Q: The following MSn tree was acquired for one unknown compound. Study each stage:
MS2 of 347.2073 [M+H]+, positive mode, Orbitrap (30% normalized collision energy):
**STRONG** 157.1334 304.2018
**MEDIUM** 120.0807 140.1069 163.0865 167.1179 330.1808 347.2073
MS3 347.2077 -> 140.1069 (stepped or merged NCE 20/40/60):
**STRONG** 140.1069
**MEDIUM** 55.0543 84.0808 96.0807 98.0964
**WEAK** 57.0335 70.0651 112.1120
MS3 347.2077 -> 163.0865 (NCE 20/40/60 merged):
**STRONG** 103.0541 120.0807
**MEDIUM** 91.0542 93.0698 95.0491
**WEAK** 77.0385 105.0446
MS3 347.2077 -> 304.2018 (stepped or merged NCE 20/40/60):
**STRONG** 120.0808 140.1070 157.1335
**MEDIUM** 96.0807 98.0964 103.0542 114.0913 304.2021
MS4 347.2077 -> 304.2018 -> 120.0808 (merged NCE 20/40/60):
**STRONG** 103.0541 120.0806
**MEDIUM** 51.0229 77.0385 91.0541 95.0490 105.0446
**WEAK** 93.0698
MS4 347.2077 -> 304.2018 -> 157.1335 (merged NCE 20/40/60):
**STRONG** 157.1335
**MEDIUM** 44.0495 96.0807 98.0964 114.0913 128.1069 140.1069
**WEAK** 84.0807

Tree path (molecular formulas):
C18H27N4O3+ -(C10H13N3O2)-> C8H14NO+
C18H27N4O3+ -(C9H16N2O2)-> C9H11N2O+
C18H27N4O3+ -(CHNO)-> C17H26N3O2+ -(C9H16N2O2)-> C8H10N+
C18H27N4O3+ -(CHNO)-> C17H26N3O2+ -(C9H9NO)-> C8H17N2O+
Q: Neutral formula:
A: C18H26N4O3
Q: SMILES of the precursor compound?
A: NC(=O)NC(Cc1ccccc1)C(=O)NCC1CN2CCCC2CO1
